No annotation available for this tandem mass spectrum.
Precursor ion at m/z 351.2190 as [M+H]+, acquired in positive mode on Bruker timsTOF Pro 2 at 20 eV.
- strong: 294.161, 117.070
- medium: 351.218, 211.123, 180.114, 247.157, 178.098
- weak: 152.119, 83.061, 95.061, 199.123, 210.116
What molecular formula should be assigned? C21H26N4O. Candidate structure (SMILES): Cn1ccnc1C1C(NCC=Cc2ccccc2)CCC(=O)N1C1CC1.
